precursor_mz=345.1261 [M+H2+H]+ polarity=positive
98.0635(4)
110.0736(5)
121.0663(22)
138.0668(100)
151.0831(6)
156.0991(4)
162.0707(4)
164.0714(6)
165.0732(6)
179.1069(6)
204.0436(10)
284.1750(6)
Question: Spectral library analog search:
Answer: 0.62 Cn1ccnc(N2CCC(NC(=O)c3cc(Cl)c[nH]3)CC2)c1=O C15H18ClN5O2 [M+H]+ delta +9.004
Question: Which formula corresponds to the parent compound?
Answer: C18H18N2O3S
Question: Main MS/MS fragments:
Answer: 138.0668 C8H10O2+, 121.0663 C8H9O+, 110.0736 C7H10O+
Question: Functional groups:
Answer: methoxy; benzene ring; pyridine; thiazole
Question: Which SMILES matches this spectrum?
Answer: COc1ccc(-c2nc(COc3ccc(C)cn3)cs2)cc1OC
Question: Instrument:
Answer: Bruker timsTOF Pro 2
Question: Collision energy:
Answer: 40 eV
Question: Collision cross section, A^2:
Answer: 179.0
